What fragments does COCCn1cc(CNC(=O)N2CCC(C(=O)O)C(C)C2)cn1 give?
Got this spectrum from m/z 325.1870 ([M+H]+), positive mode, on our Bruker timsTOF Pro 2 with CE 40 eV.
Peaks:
182.093 (40) 170.082 (18) 152.072 (6) 150.067 (34) 144.102 (3) 142.087 (14) 139.087 (100) 128.071 (3) 127.087 (80) 126.092 (9) 124.076 (29) 109.077 (4) 109.065 (3) 107.061 (14) 98.097 (12) 95.061 (51) 81.071 (9) 81.045 (19)
